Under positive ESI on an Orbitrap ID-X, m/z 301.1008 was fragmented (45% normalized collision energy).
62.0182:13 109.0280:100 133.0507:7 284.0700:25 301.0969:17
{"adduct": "[M+H]+", "formula": "C16H16N2O2S", "smiles": "Cc1ccc(C(=O)Nc2sc3c(c2C#N)CCC(C)C3)o1"}
